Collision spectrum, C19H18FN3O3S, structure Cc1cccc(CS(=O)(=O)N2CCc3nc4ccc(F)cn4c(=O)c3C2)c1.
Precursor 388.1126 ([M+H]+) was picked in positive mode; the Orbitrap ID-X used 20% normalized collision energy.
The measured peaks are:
388.112 999
266.039 194
105.070 188
191.061 95
324.151 88
218.072 63
